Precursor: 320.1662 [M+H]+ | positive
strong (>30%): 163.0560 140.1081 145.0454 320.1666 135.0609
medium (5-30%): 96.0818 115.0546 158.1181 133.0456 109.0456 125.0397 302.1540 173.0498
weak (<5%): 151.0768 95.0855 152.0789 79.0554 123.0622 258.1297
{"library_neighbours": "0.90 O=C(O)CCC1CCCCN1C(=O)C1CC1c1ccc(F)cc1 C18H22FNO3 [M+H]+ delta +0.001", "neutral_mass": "319.1584", "formula": "C18H22FNO3", "smiles": "c1(F)cccc(C2CC2C(=O)N2CCCC(CCC(=O)O)C2)c1", "instrument": "Bruker timsTOF Pro 2", "collision_energy": "20/40/60 eV combined", "ccs": "175.7"}
